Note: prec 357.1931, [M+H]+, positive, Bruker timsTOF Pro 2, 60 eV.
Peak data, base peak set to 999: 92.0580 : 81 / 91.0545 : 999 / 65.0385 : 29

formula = C19H24N4O3
name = N'-(1-benzylpyrrolidin-3-yl)-N-methyl-N-[(5-methyl-1,2-oxazol-3-yl)methyl]ethanediamide
smiles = C1(NC(=O)C(=O)N(C)Cc2cc(C)on2)CCN(Cc2ccccc2)C1
